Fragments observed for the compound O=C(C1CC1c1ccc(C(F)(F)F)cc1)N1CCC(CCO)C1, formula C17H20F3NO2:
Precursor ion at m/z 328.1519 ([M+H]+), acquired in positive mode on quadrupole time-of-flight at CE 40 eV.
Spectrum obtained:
strong [>30%]: [127.0551, 193.0467, 116.1078 [C6H14NO+], 213.0526 [C11H8F3O+], 195.0422 [C11H6F3+], 165.0517, 144.0581, 185.0580 [C10H8F3+]]
medium [5-30%]: [98.0969 [C6H12N+], 99.0813 [C6H11O+], 81.0702 [C6H9+], 159.0427 [C8H6F3+]]
CCS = 179.1
